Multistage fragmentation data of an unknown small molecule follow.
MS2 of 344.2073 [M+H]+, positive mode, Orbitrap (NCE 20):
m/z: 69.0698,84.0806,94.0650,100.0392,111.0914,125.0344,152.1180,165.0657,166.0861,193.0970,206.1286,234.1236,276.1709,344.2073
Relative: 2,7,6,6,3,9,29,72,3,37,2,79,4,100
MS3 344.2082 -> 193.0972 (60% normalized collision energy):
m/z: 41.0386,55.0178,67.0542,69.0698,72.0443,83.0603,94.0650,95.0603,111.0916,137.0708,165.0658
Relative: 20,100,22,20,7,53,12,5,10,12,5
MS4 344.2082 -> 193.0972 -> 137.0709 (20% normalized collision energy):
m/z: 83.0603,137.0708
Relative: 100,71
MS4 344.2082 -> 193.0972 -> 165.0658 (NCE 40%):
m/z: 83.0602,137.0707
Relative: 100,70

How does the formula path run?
C18H26N5O2+ -(C8H13N3)-> C10H13N2O2+ -(C3H4O)-> C7H9N2O+
C18H26N5O2+ -(C8H13N3)-> C10H13N2O2+ -(C2H4)-> C8H9N2O2+
{"formula": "C18H25N5O2", "smiles": "O=C(CCc1nc(C2CCCC2)no1)N1CCC(n2cccn2)CC1"}
